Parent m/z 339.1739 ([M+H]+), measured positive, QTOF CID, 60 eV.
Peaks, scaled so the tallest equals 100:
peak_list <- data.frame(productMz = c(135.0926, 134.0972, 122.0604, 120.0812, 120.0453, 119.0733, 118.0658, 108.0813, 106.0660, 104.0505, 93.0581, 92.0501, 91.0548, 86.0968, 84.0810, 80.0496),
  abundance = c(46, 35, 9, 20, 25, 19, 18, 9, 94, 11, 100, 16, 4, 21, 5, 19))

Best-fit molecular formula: C17H26N2O3S
Functional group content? amide, pyridine
Molecular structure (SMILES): CCC(c1ccncc1)N(CC)C(=O)CS(=O)(=O)C1CCCC1
